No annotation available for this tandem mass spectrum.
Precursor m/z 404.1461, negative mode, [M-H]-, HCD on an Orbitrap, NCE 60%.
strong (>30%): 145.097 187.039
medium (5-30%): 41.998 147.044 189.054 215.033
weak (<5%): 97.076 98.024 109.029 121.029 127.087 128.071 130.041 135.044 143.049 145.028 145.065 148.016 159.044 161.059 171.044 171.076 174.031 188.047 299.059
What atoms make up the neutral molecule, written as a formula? C19H23N3O7. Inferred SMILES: Cc1c(CC(=O)NC(CCCCNC(N)=O)C(=O)O)c(=O)oc2cc(O)ccc12. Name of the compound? EiM07-28582.
